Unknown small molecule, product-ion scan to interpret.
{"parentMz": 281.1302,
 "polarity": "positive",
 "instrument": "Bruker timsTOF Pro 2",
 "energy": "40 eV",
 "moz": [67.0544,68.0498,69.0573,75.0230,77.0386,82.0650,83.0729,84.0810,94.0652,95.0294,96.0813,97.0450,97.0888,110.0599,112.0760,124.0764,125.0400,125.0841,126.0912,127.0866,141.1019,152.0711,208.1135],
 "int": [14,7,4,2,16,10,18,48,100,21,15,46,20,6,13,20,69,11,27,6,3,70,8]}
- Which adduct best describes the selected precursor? [M+H]+
- What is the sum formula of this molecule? C14H17FN2O3
- Structure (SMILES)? NC(=O)C1CCCN(C(=O)COc2ccccc2F)C1
- Best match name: 1-[2-(2-fluorophenoxy)acetyl]piperidine-3-carboxamide
